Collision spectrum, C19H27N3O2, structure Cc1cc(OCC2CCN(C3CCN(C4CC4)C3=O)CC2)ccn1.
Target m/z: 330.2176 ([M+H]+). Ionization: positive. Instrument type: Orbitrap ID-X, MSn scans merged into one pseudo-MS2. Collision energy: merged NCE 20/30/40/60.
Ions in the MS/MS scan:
41.0386 39
68.0493 26
69.0697 35
70.0649 74
82.0650 56
96.0806 114
97.0884 25
98.0963 50
124.1118 53
125.1071 39
153.1020 25
187.1229 25
199.0865 57
215.1179 198
221.1647 999
